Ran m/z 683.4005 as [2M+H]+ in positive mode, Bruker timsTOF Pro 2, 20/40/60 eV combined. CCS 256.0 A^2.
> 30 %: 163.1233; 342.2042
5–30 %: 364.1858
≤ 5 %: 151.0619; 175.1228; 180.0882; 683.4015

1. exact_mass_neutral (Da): 341.1964
2. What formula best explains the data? C17H23N7O
3. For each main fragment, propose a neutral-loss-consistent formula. 342.2042 C17H24N7O+, 180.0882 C7H10N5O+, 163.1233 C10H15N2+, 151.0619 C6H7N4O+
4. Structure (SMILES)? CC1(C)CN(C(=O)c2nc3n(n2)CCCN3)C1c1nccn1C1CC1
